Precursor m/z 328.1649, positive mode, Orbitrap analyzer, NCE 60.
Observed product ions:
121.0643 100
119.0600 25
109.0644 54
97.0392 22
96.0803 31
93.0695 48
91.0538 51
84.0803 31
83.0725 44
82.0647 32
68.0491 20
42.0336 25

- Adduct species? [M+H]+
- Neutral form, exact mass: 327.1583
- Which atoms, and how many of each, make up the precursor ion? C18H22N3O3+
- Formula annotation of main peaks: 121.0643 C8H9O+, 109.0644 C7H9O+, 93.0695 C7H9+, 91.0538 C7H7+, 83.0725 C5H9N+
- Can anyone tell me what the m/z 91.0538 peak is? C7H7+
- For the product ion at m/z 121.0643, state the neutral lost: C10H13N3O2
- Diagnostic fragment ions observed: 84.0803 = tetrahydropyridinium (piperidine type)
- Based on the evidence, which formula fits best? C18H21N3O3
- Note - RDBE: 10
- functional_groups: amide, benzene ring, piperidine
- Structure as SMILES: Cc1cccc(OCC(=O)N2CCC(Oc3cnccn3)CC2)c1
